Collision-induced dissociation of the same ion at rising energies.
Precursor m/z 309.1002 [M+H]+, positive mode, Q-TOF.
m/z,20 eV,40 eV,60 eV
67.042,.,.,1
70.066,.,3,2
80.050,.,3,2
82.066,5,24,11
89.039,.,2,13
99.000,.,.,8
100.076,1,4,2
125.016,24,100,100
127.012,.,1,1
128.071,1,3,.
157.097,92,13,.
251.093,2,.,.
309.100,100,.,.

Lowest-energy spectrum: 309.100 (C15H18ClN2O3+) on top. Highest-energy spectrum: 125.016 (C7H6Cl+) on top.
Q: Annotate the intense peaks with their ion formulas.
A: 157.097 C7H13N2O2+, 125.016 C7H6Cl+, 89.039 C7H5+, 82.066 C5H8N+
Q: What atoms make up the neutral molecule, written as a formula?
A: C15H17ClN2O3
Q: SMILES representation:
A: C1CN(C(=O)Cc2ccccc2Cl)CC2NC(=O)COC12
Q: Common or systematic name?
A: 6-[2-(2-chlorophenyl)acetyl]-octahydro-2H-pyrido[4,3-b][1,4]oxazin-3-one
